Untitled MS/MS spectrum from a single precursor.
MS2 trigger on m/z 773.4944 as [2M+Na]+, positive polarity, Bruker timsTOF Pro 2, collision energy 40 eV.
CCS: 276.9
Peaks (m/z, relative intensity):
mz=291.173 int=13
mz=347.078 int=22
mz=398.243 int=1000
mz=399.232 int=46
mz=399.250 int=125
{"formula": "C21H33N3O3", "smiles": "c1c(CCNC(=O)N2CCN(C3CCOCC3)CC2C)cc(C)c(O)c1C"}
